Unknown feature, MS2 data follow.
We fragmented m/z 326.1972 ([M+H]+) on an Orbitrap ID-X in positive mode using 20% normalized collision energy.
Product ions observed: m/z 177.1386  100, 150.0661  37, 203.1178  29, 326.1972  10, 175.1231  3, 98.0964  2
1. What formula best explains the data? C18H23N5O
2. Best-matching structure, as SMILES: Cc1nccc(CNC(=O)N2CCCCCC2c2ccncc2)n1
3. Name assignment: N-[(2-methylpyrimidin-4-yl)methyl]-2-(pyridin-4-yl)azepane-1-carboxamide
